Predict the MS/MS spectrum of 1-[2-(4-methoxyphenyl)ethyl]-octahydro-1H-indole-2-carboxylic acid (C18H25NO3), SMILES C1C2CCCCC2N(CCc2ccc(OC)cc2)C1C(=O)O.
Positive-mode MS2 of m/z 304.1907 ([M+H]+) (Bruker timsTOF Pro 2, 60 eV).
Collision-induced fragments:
mz,intensity,formula
77.039,67,C6H5+
79.055,60,C6H7+
91.055,35,C7H7+
92.026,3,C6H4O+
94.042,3,C6H6O+
103.055,79,C8H7+
105.070,100,C8H9+
119.049,8,C8H7O+
120.057,35,C8H8O+
135.081,53,C9H11O+
Collision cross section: 170.4
